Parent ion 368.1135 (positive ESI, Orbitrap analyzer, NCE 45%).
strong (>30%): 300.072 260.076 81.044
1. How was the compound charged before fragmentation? [M+Na]+
2. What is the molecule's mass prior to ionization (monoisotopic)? 345.1244
3. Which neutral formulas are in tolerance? C18H20ClN3O2 (-0.4 ppm), C13H21Cl2N7 (+2.1 ppm), C16H19N5O2S (-4.8 ppm), C19H15N5O2 (+4.9 ppm); 29 CHNOPSFCl formulas within 5 ppm
4. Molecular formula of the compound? C18H20ClN3O2
5. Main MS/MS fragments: 81.044 C4H5N2+
6. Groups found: amide; benzene ring; piperidine; aryl chloride
7. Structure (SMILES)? C1CC(Cc2nc(C3CC3)no2)CN(C(=O)c2ccccc2Cl)C1
